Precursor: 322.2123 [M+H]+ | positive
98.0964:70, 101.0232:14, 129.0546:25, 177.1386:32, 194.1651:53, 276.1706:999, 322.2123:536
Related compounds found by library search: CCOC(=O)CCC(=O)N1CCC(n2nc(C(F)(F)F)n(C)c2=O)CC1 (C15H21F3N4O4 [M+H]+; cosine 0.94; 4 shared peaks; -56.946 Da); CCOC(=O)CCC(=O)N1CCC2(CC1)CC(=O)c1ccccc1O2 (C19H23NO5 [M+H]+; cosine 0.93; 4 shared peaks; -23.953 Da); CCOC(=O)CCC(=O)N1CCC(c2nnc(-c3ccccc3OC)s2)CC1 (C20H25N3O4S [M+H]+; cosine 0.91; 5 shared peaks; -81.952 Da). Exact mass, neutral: 321.2052. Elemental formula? C17H27N3O3. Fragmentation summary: 276.1706 C15H22N3O2+; 194.1651 C11H20N3+; 177.1386 C11H17N2+; 98.0964 C6H12N+. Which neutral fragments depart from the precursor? C2H6O (ethanol) to 276.1706. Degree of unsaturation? 6. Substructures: ester, amide, piperidine, pyrazole. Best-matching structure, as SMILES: O=C(CCC(=O)N1CCC(Cn2nc(C)cc2C)CC1)OCC. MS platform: Orbitrap ID-X. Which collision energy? 20% (normalized).
